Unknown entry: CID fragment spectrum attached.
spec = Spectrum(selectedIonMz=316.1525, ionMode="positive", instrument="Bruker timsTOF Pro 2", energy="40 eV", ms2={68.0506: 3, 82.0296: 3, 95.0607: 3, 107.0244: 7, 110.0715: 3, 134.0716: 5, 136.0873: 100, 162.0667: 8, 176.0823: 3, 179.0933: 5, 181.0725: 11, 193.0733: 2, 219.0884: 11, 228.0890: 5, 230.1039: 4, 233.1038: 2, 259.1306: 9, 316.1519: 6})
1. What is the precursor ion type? [M+H]+
2. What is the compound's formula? C14H17N7O2
3. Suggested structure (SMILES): Cc1nc2n(n1)CC(Nc1c(C#N)c(=O)n(C)c(=O)n1C)CC2
